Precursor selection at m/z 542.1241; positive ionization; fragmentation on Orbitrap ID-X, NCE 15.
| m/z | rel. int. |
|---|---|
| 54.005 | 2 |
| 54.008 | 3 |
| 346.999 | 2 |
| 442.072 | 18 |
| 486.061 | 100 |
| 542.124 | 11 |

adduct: [M+H]+
neutral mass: 541.1176
precursor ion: C27H27BrF2N3O2+
fragments: 442.072 C22H19BrF2N3+
neutral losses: C5H8O2 (a Boc group, as isobutene + CO2) to 442.072
formula: C27H26BrF2N3O2
rdbe: 15
groups: carbamate, benzene ring, pyrrolidine, imidazole, aryl bromide
smiles: CC(C)(C)OC(=O)N1CC2(CC2)CC1c1ncc(-c2ccc3c(c2)C(F)(F)c2cc(Br)ccc2-3)[nH]1
